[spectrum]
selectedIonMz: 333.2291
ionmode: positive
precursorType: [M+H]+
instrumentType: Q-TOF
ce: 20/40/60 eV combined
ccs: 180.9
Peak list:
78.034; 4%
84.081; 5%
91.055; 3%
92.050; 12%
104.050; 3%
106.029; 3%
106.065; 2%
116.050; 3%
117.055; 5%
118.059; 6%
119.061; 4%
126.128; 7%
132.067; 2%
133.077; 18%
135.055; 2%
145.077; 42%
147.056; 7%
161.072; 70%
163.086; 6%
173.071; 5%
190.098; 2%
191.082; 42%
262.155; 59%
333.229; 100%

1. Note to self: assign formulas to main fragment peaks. 262.155 C14H20N3O2+; 191.082 C10H11N2O2+; 161.072 C9H9N2O+; 145.077 C9H9N2+; 133.077 C8H9N2+
2. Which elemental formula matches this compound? C18H28N4O2
3. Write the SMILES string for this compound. CCC(CNC(=O)c1cccnc1N1CCOCC1)N1CCCC1
